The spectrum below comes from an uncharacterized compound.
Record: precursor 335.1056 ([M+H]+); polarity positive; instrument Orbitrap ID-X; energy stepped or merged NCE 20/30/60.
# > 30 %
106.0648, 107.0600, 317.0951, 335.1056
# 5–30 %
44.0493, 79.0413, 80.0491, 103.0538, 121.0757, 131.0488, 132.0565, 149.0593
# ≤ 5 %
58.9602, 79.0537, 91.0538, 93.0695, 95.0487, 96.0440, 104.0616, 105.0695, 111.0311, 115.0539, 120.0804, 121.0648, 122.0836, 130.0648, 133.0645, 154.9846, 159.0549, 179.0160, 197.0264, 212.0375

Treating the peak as [M+H]+ leaves a neutral of 335.1056 - 1.0073 = 334.0983 Da.
Taking C16H18N2O4S from the 46 candidates at 5 ppm (-1.2 ppm error, RDBE 9).
Annotated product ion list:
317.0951 C16H17N2O3S+, loss of water (H2O)
132.0565 C9H8O+, loss of C7H11N2O3S
121.0757 C7H9N2+, loss of C9H10O4S
107.0600 C6H7N2+, loss of C10H12O4S
106.0648 C7H8N+, loss of C9H11NO4S
103.0538 C8H7+, loss of C8H12N2O4S
79.0413 C5H5N+, loss of C11H14NO4S
Rough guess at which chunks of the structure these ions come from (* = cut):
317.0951 *C(=O)c1cc(S(=O)(=O)NC(C)c2cccnc2)ccc1CC
132.0565 *C(=O)c1cc(*)ccc1CC
121.0757 *NC(C)c1cccnc1
107.0600 *NC(*)c1cccnc1
Spectrum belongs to 2-ethyl-5-{[(1S)-1-(pyridin-3-yl)ethyl]sulfamoyl}benzoic acid (C16H18N2O4S); structure given as c1(CC)ccc(S(=O)(=O)NC(C)c2cccnc2)cc1C(=O)O.
